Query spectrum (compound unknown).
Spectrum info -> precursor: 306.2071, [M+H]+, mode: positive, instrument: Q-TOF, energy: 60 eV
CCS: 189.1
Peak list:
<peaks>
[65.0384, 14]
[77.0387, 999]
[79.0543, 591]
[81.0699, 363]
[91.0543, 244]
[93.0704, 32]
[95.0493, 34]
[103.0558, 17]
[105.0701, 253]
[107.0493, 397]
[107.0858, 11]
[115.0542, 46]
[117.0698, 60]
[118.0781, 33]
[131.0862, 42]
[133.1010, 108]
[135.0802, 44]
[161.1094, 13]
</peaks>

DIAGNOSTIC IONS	77.0387 = phenyl
FORMULA	C18H27NO3
RDBE	6
GROUPS	amide; alcohol; benzene ring
SMILES	CC(C)(C)c1ccc(OCC(=O)NC2CCC(O)CC2)cc1
NAME	2-(4-tert-butylphenoxy)-N-(4-hydroxycyclohexyl)acetamide
